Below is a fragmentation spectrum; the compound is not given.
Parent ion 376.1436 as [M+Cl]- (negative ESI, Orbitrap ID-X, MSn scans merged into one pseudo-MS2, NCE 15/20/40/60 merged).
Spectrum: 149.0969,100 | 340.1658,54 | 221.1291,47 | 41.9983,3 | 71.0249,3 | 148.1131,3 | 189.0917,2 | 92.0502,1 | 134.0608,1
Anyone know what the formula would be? C19H23N3O3. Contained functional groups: amide; urea; benzene ring. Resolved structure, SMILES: Cc1ccc(C(C)C)c(OCC(=O)NNC(=O)Nc2ccccc2)c1.
